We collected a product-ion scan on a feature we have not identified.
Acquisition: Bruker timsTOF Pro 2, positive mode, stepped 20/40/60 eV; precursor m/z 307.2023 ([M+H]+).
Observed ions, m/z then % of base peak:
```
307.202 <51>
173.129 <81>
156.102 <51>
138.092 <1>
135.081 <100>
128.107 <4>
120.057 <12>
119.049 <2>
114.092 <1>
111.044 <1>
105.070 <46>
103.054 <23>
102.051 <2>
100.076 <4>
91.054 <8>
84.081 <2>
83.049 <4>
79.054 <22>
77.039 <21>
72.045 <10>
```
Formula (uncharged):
C17H26N2O3
Assigned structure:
COc1cccc(C(C)NCC2CCC(C(=O)N(C)C)O2)c1
